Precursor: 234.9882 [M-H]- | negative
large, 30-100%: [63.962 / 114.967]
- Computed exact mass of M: 235.9955
- Molecular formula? C8H6F2O4S
- Which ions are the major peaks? 114.967 CHF2O2S-; 63.962 O2S-
- Enter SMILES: O=C(O)c1cccc(S(=O)(=O)C(F)F)c1
- Instrument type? Orbitrap ID-X
- CE: 60% (normalized)
